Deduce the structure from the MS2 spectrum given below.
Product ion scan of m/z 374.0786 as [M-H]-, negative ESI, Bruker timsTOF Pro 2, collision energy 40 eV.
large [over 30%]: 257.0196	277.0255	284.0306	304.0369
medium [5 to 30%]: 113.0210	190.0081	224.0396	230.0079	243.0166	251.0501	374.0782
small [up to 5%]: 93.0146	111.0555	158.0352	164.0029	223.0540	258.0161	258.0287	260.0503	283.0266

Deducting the [M-H]- adduct from the precursor gives 374.0786 + 1.0073 = 375.0859 Da.
For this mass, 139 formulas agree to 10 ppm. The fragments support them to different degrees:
C11H15F2N9S2 -0.3 ppm, 100%
C13H13N9O3S -0.9 ppm, 100%
C18H15F2N3O2S +1.5 ppm, 100%
Tie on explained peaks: C18H15F2N3O2S vs C11H15F2N9S2. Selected C18H15F2N3O2S at +1.5 ppm, RDBE 12.
Assign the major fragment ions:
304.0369 C14H8F2N3OS-, loss of C4H6O
190.0081 C8H4N3OS-, loss of C10H10F2O
113.0210 C6H3F2-, loss of C12H11N3O2S
Substructures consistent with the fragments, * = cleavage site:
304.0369 *Nc1nc2ccc(NC(=O)c3c(F)cccc3F)cc2s1
113.0210 *c1c(F)cccc1F
Everything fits CCCC(=O)Nc1nc2ccc(NC(=O)c3c(F)cccc3F)cc2s1, a C18H15F2N3O2S molecule.
